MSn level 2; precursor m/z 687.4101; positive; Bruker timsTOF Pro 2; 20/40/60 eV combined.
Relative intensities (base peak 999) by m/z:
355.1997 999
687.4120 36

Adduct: [2M+Na]+
Formula: C19H28N2O3
